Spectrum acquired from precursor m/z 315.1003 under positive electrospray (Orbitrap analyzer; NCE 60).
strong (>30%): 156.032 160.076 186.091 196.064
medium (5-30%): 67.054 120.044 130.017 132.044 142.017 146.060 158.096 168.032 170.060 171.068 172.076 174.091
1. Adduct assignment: [M+H]+
2. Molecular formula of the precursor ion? C16H16ClN4O+
3. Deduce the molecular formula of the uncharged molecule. C16H15ClN4O
4. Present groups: aniline nitrogen; benzene ring; piperidine; pyrimidine; aryl chloride
5. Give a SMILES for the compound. Clc1cnc(N2CCCC(c3nc4ccccc4o3)C2)nc1
